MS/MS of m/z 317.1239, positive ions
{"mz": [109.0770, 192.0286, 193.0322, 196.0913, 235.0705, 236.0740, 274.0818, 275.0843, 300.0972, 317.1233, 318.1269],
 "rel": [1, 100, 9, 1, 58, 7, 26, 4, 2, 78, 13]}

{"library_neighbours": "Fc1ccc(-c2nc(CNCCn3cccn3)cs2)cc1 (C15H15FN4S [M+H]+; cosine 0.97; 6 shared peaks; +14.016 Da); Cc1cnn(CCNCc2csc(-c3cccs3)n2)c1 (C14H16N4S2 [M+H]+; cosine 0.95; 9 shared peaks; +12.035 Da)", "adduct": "[M+H]+", "candidate_formulas": "C10H17ClN8O2 (+1.0 ppm), C16H17FN4S (+2.6 ppm), C15H21FO4S (+6.8 ppm); 50 CHNOPSFCl formulas within 10 ppm", "formula": "C16H17FN4S", "fragments": "235.0705 C12H12FN2S+, 192.0286 C10H7FNS+", "groups": "secondary amine; benzene ring; pyrazole; thiazole; aryl fluoride", "smiles": "Cc1cnn(CCNCc2csc(-c3ccc(F)cc3)n2)c1", "instrument": "Bruker timsTOF Pro 2", "collision_energy": "20 eV", "ccs": "175.6"}
